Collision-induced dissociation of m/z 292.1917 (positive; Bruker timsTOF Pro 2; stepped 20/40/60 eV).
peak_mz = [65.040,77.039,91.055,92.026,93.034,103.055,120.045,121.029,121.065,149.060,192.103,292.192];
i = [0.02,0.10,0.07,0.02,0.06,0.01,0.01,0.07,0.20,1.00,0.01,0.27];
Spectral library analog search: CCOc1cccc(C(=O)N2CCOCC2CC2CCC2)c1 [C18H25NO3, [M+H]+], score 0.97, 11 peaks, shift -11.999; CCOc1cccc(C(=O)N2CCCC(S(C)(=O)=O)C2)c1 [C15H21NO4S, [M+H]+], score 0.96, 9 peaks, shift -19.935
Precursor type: [M+H]+
Computed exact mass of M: 291.1834
Elemental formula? C17H25NO3
Looking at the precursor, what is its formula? C17H26NO3+
Best-matching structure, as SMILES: CCOc1cccc(C(=O)N2CCOCC2CC(C)C)c1
